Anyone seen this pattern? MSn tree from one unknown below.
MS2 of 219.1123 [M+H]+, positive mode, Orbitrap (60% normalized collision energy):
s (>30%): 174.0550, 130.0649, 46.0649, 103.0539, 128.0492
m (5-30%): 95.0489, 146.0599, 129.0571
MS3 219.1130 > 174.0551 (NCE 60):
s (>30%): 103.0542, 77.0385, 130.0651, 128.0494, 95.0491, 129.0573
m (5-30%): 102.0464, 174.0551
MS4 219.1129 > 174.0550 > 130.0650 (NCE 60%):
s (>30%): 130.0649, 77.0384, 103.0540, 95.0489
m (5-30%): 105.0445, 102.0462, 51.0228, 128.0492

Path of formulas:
C12H15N2O2+ -(C2H7N)-> C10H8NO2+ -(CO2)-> C9H8N+
- Neutral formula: C12H14N2O2
- Classification: Indoles and derivatives
- Structure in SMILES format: CN(C)Cc1c[nH]c2ccc(C(=O)O)cc12
